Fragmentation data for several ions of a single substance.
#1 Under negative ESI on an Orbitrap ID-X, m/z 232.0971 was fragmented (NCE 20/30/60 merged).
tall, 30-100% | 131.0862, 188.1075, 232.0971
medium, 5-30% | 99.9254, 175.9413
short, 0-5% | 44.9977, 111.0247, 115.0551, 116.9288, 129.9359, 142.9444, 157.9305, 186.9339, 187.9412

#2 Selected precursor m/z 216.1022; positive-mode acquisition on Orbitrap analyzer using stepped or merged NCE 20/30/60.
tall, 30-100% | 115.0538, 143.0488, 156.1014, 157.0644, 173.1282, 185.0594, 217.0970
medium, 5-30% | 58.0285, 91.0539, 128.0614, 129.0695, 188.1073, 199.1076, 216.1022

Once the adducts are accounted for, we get 233.1044 from 232.0971 as [M-H]-; 233.1055 from 216.1022 as [M+H-H2O]+.
{"formula": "C13H15NO3", "fragments": "from the [M+H-H2O]+ precursor, 185.0594 C12H9O2+, 157.0644 C11H9O+, 143.0488 C10H7O+, 115.0538 C9H7+, 58.0285 C2H4NO+", "smiles": "O=C(O)C1CCC(=O)N(C)C1c1ccccc1"}
